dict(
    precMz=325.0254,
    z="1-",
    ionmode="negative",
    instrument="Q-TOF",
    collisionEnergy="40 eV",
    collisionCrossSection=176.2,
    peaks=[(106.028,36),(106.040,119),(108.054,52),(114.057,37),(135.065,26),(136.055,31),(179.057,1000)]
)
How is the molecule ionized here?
[M-H]-
State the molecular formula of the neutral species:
C13H12Cl2N4O2
Assign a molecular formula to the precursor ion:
C13H11Cl2N4O2-
Connectivity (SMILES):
O=C(NC1CCOC1c1ncn[nH]1)c1ccc(Cl)cc1Cl
Structure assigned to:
2,4-dichloro-N-[(2R,3S)-2-(1H-1,2,4-triazol-5-yl)oxolan-3-yl]benzamide
